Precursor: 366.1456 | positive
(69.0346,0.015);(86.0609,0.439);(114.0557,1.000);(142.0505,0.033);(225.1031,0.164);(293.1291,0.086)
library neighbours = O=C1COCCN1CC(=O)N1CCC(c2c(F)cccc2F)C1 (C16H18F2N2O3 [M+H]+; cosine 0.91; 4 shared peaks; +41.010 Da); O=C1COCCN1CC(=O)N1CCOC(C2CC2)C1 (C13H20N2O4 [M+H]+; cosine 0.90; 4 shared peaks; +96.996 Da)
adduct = [M+H]+
formula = C20H19N3O4
precursor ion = C20H20N3O4+
fragments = 225.1031 C14H13N2O+; 114.0557 C5H8NO2+; 86.0609 C4H8NO+
smiles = NC(=O)C1CCC(c2nc(-c3ccc(OCc4ccccc4)cc3)no2)O1
name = rac-(2R,5S)-5-{3-[4-(benzyloxy)phenyl]-1,2,4-oxadiazol-5-yl}oxolane-2-carboxamide
instrument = Bruker timsTOF Pro 2
collision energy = 20 eV
ccs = 193.9
